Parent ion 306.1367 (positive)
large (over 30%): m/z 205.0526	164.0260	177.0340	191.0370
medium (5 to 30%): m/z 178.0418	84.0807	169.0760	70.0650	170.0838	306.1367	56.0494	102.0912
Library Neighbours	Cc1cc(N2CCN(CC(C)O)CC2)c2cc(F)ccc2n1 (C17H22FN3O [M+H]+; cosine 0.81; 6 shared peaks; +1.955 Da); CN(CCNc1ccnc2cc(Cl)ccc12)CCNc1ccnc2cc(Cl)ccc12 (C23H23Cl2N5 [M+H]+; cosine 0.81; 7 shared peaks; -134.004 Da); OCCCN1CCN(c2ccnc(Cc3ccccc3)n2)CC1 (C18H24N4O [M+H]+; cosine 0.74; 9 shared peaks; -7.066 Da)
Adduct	[M+H]+
Formula	C16H20ClN3O
Fragments	205.0526 C11H10ClN2+; 191.0370 C10H8ClN2+; 169.0760 C11H9N2+; 164.0260 C9H7ClN+; 84.0807 C5H10N+
Smiles	OCCCN1CCN(c2ccnc3cc(Cl)ccc23)CC1
Instrument	Orbitrap ID-X
Collision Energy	60% (normalized)
